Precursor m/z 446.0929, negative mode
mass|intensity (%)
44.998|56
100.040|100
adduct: [M+HCOO]-
candidate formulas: C13H17ClFN9OS (-0.6 ppm), C20H17ClFN3O3 (+1.1 ppm), C18H16FN5O3S (-2.7 ppm); 87 CHNOPSFCl formulas within 5 ppm
formula: C20H17ClFN3O3
smiles: CC(CO)NC(=O)c1cc(-c2ccc(Cl)cc2)nn(-c2cccc(F)c2)c1=O
instrument: Orbitrap ID-X
collision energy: NCE 20%
